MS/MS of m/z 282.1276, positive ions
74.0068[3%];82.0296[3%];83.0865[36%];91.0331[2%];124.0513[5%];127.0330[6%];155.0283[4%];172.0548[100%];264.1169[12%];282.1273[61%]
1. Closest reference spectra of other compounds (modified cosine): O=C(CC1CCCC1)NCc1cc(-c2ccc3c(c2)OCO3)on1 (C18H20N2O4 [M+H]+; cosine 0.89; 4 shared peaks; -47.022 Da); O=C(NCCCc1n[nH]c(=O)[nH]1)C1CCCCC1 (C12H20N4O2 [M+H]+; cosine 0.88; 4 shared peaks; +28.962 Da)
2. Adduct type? [M+H]+
3. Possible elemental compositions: C13H16F5N (+0.1 ppm), C13H19N3O2S (+1.9 ppm), C11H24NO3PS (-4.0 ppm), C18H16FNO (-4.5 ppm); 20 CHNOPSFCl formulas within 10 ppm
4. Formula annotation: C13H19N3O2S
5. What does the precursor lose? H2O (water) to 264.1169
6. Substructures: amide, thioether, pyrimidine
7. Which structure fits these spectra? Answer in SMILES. C=C(C)CC(C)C(=O)NCc1cc(=O)nc(SC)[nH]1
8. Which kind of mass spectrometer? Bruker timsTOF Pro 2
9. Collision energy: stepped 20/40/60 eV
10. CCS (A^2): 164.8
